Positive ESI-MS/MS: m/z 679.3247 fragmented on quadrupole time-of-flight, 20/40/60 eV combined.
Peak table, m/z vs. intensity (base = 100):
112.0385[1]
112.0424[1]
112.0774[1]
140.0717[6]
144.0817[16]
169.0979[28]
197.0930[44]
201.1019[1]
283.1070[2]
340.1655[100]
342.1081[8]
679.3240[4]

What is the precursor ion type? [2M+H]+
Give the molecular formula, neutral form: C19H21N3O3
Can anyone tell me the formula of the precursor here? C38H43N6O6+
Best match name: 2-[(1-ethyl-5-oxopyrrolidin-3-yl)formamido]-N-(naphthalen-1-yl)acetamide
SMILES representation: CCN1CC(C(=O)NCC(=O)Nc2cccc3ccccc23)CC1=O
